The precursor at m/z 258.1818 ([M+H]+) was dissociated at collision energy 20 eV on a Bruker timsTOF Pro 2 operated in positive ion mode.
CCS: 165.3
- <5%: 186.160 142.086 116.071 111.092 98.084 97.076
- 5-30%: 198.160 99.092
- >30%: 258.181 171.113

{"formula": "C12H23N3O3", "smiles": "C(=O)(COC)N1CCN(CC(=O)NC(C)C)CC1", "name": "2-[4-(2-methoxyacetyl)piperazin-1-yl]-N-(propan-2-yl)acetamide"}
